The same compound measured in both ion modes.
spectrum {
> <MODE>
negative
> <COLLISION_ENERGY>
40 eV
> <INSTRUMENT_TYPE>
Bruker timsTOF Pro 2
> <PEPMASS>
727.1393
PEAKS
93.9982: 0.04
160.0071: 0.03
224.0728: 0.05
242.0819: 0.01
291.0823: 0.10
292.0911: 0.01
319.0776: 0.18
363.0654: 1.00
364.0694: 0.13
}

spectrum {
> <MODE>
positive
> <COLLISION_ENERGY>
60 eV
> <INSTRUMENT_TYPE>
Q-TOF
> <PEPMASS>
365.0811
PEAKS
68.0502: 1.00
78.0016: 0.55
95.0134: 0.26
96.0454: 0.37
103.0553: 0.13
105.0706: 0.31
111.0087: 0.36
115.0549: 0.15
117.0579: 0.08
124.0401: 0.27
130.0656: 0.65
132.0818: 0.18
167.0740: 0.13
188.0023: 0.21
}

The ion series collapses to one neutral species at 364.0733 from 727.1393 as [2M-H]-; 364.0738 from 365.0811 as [M+H]+.
1. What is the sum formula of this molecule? C16H16N2O6S
2. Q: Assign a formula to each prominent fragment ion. from the [2M-H]- precursor, 363.0654 C16H15N2O6S-; 224.0728 C14H10NO2-; 93.9982 CH4NO2S-
3. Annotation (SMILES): CNS(=O)(=O)c1ccc(C(=O)N2Cc3ccccc3CC2C(=O)O)o1
